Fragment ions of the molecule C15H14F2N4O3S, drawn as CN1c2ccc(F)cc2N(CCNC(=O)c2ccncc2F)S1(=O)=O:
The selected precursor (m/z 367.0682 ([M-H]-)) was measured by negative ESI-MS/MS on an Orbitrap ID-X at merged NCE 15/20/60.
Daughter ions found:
strong (>30%): 201.0133
medium (5-30%): 135.0361 185.9901 122.0282
weak (<5%): 117.0456 91.0298 102.0220
